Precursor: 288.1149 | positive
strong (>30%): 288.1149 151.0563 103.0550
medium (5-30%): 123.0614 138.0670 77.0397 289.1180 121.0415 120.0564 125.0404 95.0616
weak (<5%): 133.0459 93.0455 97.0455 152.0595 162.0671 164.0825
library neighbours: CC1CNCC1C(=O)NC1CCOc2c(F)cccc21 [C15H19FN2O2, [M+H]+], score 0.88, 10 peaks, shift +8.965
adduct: [M+H]+
formula: C15H14FN3O2
groups: amide; benzene ring; aryl fluoride
name: N-(6-fluoro-3,4-dihydro-2H-1-benzopyran-3-yl)-6-methylpyridazine-3-carboxamide
smiles: Cc1ccc(C(=O)NC2COc3ccc(F)cc3C2)nn1
instrument: Bruker timsTOF Pro 2
collision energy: stepped 20/40/60 eV
ccs: 173.3
